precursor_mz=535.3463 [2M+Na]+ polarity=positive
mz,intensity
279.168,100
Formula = C13H24N2O3
Fragments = 279.168 C13H24N2NaO3+
Instrument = Bruker timsTOF Pro 2
Collision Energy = 40 eV
Ccs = 228.5
